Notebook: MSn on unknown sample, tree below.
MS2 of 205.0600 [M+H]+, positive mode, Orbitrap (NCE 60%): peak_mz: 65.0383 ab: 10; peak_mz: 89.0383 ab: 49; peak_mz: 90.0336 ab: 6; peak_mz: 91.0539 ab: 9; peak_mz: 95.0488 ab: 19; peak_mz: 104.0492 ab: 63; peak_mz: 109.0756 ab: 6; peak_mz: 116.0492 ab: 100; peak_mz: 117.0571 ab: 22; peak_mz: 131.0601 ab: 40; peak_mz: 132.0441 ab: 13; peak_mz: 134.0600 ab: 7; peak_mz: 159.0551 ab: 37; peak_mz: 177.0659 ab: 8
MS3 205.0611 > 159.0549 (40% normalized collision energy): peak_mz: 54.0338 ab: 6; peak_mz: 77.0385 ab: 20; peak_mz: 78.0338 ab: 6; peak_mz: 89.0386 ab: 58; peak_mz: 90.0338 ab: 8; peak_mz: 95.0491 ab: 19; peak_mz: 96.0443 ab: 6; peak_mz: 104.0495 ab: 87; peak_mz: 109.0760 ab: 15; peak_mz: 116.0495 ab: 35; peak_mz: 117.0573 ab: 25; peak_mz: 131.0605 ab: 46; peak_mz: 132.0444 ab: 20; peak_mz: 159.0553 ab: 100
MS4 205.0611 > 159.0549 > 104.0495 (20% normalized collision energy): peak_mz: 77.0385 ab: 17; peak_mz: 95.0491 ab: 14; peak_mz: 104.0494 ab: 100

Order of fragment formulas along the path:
C10H9N2O3+ -(CH2O2)-> C9H7N2O+ -(C2HNO)-> C7H6N+
{"formula": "C10H8N2O3", "smiles": "O=C(O)c1cccc(-n2cc[nH]c2=O)c1"}
